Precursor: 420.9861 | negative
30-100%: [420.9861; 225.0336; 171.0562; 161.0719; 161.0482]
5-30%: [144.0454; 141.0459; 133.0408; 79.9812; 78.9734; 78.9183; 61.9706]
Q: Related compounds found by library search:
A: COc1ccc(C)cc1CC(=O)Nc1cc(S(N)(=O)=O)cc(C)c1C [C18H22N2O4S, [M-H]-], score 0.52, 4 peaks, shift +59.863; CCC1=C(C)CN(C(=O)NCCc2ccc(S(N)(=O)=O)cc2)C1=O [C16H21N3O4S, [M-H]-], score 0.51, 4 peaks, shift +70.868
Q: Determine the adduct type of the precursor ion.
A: [M-H]-
Q: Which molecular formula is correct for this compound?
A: C17H15BrN2O4S
Q: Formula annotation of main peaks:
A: 225.0336 C9H9N2O3S-, 79.9812 H2NO2S-, 78.9734 HNO2S-, 78.9183 Br-, 61.9706 NOS-
Q: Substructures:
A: amide; lactam; sulfonamide; benzene ring; aryl bromide
Q: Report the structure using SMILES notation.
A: O=C1CCc2cc(S(=O)(=O)NC(=O)Cc3ccc(Br)cc3)ccc2N1
Q: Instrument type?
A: Orbitrap ID-X, MSn scans merged into one pseudo-MS2
Q: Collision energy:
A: NCE 20/40/45/60 merged
